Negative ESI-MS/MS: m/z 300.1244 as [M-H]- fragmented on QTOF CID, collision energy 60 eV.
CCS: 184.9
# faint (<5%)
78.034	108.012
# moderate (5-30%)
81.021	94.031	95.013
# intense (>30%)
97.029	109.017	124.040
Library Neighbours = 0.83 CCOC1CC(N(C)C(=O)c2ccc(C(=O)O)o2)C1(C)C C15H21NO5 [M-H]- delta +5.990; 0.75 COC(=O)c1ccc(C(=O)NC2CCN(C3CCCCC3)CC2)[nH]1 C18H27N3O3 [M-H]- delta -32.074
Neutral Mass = 301.1314
Formula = C17H19NO4
Fragments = 124.040 C6H6NO2-; 109.017 C5H3NO2-; 97.029 C5H5O2-
Smiles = Cc1ccc(CC(C)N(C)C(=O)c2ccc(C(=O)O)o2)cc1
